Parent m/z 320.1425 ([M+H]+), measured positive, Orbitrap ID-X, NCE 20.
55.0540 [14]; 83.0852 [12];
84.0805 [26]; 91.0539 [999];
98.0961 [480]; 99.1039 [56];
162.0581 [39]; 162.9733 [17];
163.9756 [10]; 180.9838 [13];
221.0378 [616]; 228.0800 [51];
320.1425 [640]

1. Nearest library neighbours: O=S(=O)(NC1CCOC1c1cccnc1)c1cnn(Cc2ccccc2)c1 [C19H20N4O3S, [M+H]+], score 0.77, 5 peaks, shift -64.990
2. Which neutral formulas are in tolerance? C15H23ClFNO3 (+0.5 ppm), C16H21N3O2S (-0.7 ppm), C13H25ClF3NS (+1.2 ppm), C11H21F4N3OS (+3.4 ppm); 22 CHNOPSFCl formulas within 5 ppm
3. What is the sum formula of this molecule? C16H21N3O2S
4. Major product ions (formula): 228.0800 C9H14N3O2S+, 221.0378 C10H9N2O2S+, 99.1039 C6H13N+, 98.0961 C6H12N+, 91.0539 C7H7+
5. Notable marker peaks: 91.0539 = benzyl/tropylium, 84.0805 = tetrahydropyridinium (piperidine type)
6. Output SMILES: CC1CCCN(S(=O)(=O)c2cnn(Cc3ccccc3)c2)C1
